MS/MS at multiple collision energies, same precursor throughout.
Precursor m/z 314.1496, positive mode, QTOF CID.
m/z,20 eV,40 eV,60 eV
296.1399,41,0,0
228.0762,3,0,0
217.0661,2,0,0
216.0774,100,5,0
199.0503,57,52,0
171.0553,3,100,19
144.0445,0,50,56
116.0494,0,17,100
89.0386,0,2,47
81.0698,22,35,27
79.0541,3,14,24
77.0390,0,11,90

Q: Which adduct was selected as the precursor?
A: [M+H]+
Q: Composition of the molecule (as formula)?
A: C17H19N3O3
Q: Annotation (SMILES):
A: c1ccc(Oc2cnc(C(=O)NCC3(O)CCCC3)cn2)cc1
